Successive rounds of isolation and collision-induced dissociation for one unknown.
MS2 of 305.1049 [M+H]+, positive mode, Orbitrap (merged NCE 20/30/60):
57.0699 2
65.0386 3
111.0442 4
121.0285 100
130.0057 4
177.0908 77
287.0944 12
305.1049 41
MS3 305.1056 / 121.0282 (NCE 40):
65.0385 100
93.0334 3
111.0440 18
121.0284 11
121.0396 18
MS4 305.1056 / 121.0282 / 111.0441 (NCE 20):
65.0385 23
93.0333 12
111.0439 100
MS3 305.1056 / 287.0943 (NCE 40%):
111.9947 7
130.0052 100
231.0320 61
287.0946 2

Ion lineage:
C16H18ClN2O2+, minus C9H13ClN2 gives C7H5O2+
C16H18ClN2O2+, minus H2O gives C16H16ClN2O+
{"formula": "C16H17ClN2O2", "smiles": "CCCCOc1ccc(C(=O)Nc2ccc(Cl)cn2)cc1"}
